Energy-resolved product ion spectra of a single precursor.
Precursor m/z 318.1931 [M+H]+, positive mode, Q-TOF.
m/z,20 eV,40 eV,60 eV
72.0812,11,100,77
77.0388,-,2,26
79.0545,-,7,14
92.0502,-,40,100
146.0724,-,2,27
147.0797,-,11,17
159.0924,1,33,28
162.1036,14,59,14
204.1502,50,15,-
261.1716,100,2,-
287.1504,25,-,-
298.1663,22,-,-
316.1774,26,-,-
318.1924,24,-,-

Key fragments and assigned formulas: 287.1504 C15H19N4O2+, 261.1716 C14H21N4O+, 204.1502 C12H18N3+, 162.1036 C9H12N3+, 159.0924 C10H11N2+, 77.0388 C6H5+, 72.0812 C4H10N+. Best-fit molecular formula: C16H23N5O2. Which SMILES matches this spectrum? CNC(=O)NCC(=O)Nc1ccc2ccn(CCN(C)C)c2c1.
